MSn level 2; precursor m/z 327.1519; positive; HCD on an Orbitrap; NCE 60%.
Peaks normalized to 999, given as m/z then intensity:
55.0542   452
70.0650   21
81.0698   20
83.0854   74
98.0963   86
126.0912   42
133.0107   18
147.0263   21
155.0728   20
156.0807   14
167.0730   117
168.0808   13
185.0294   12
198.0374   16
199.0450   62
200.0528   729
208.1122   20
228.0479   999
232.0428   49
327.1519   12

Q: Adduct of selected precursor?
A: [M+H]+
Q: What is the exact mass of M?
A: 326.1453
Q: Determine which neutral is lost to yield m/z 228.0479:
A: C6H13N
Q: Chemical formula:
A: C19H22N2OS
Q: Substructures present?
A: amide, benzene ring, thiazole
Q: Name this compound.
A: 1-[4-(2-CYCLOPROPYL-1,3-THIAZOL-4-YL)BENZOYL]AZEPANE
Q: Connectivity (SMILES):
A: O=C(c1ccc(-c2csc(C3CC3)n2)cc1)N1CCCCCC1
